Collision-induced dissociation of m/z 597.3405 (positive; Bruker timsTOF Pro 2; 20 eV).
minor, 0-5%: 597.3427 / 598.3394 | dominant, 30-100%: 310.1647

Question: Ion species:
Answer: [2M+Na]+
Question: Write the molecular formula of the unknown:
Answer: C15H21N5O
